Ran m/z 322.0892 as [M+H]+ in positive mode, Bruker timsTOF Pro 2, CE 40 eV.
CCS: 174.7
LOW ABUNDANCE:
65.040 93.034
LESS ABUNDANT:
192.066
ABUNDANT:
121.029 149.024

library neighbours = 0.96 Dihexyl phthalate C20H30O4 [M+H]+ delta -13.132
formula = C16H13F2NO4
fragments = 121.029 C7H5O2+
groups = carboxylic acid; amide; benzene ring; aryl fluoride
smiles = O=C(O)c1cccc(C(=O)NCCOc2ccc(F)cc2F)c1
name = 3-{[2-(2,4-difluorophenoxy)ethyl]carbamoyl}benzoic acid
